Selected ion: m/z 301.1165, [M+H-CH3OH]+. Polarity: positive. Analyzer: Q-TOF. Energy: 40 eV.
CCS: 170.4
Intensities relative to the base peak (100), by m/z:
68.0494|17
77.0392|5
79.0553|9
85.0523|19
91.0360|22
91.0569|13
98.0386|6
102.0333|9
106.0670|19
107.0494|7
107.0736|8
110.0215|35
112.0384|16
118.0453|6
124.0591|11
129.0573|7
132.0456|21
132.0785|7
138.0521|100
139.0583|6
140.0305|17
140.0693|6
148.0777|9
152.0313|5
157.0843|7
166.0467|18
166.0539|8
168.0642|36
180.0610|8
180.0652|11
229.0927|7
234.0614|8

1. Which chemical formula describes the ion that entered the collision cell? C14H16F3N2O2+
2. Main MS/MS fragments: 168.0642 C6H9F3NO+, 138.0521 C5H7F3N+, 110.0215 C3H3F3N+
3. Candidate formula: C15H19F3N2O3
4. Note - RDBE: 6
5. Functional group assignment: amide, methoxy, tertiary amine, benzene ring, morpholine, trifluoromethyl
6. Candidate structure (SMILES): COCc1cccc(NC(=O)C2COCCN2CC(F)(F)F)c1
